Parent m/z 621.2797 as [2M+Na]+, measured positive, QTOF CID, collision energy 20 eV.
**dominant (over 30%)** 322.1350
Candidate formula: C14H19F2N3O2
